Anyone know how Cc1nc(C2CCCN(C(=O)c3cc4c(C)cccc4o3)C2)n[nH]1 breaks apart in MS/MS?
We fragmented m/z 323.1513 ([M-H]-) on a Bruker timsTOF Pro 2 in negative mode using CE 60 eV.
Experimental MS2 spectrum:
|ProductMz|Abundance [%]|annotation|
|:---|:---|:---|
|191.098|5||
|165.117|8||
|163.100|4|C8H11N4-|
|158.040|4||
|148.088|19|C8H10N3-|
|135.066|13|C6H7N4-|
|134.073|33|C7H8N3-|
|133.052|7|C6H5N4-|
|131.050|100|C9H7O-|
|130.043|59|C7H4N3-|
|122.073|11|C6H8N3-|
|120.044|3||
|108.056|39|C5H6N3-|
|96.057|22|C4H6N3-|
|95.049|9|C6H7O-|
Collision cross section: 203.2
